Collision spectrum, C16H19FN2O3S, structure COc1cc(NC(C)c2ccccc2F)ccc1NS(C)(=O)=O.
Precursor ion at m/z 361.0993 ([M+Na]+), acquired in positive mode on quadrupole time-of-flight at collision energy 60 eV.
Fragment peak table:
s (> 30 %): 103.054 [C8H7+]; 123.061 [C8H8F+]. m (5–30 %): 77.039 [C6H5+]; 79.046; 82.065; 92.047; 92.050; 95.038; 107.058; 107.060 [C6H7N2+]; 109.071. w (≤ 5 %): 98.049; 137.068.
Collision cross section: 173.5
